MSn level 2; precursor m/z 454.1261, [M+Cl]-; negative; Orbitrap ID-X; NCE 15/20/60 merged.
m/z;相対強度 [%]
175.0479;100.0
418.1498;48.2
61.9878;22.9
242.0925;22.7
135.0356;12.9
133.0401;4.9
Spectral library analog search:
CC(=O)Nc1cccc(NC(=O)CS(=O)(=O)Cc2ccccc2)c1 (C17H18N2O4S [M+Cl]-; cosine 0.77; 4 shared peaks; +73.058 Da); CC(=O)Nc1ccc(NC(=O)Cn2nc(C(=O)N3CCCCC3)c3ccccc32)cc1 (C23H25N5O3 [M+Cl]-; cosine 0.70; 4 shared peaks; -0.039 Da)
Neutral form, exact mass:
419.1569
State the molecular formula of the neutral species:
C20H20F3N5O2
What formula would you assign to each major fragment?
418.1498 C20H19F3N5O2-; 133.0401 C7H5N2O-
Structural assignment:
CN(c1ncccc1C(F)(F)F)C1CCCN(C(=O)c2cc(-c3ccco3)[nH]n2)C1
